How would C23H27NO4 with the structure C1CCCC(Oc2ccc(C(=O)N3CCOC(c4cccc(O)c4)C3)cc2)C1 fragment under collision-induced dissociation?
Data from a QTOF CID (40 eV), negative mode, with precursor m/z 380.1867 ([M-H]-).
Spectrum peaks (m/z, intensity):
92.0273  3 <C6H4O->; 93.0344  5 <C6H5O->; 120.0220  3 <C7H4O2->; 121.0295  4 <C7H5O2->;
135.0448  2 <C8H7O2->; 148.0766  6 <C9H10NO->; 174.0549  9 <C10H8NO2->; 178.0871  48 <C10H12NO2->;
266.0811  3 <C16H12NO3->; 298.1088  100 <C17H16NO4->
